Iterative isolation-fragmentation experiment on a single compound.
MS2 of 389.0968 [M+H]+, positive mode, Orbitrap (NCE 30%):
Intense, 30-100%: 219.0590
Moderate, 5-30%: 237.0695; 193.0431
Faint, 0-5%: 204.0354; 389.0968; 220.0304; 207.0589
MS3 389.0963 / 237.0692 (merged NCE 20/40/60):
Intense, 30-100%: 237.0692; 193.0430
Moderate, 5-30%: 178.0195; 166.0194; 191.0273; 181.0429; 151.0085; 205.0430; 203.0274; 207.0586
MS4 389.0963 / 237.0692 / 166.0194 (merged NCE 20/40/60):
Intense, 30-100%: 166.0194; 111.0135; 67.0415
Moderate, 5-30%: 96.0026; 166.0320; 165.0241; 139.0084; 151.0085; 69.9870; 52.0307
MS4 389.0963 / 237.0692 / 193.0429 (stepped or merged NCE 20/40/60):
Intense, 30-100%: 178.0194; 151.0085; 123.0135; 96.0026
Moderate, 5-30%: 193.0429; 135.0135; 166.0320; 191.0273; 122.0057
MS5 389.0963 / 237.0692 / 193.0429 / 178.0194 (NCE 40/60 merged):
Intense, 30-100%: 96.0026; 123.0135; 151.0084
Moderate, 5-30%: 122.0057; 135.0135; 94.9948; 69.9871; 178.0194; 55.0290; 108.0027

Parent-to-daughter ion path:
C19H18FN2O4S+, minus C8H5FO2 gives C11H13N2O2S+, minus C4H7O gives C7H6N2OS+
C19H18FN2O4S+, minus C8H5FO2 gives C11H13N2O2S+, minus C2H4O gives C9H9N2OS+, minus CH3 gives C8H6N2OS+
Question: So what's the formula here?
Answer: C19H17FN2O4S
Question: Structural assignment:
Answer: COc1cccc2sc(N3CC(OC(=O)COc4ccc(F)cc4)C3)nc12
